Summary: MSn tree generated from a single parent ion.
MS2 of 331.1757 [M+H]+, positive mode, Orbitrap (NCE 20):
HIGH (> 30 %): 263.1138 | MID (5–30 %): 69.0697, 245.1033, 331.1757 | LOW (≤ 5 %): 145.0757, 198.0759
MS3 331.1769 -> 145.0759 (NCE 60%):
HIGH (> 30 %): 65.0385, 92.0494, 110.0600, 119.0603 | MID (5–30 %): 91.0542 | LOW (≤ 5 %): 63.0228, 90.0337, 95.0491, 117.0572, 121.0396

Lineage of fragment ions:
C17H23N4O3+ -(C8H14N2O3)-> C9H9N2+
1. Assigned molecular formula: C17H22N4O3
2. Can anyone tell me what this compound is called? N-[1-(1-cyclopropylethyl)-1H-pyrazol-5-yl]-2-(oxan-4-yl)-1,3-oxazole-4-carboxamide
3. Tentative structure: CC(C1CC1)n1nccc1NC(=O)c1coc(C2CCOCC2)n1
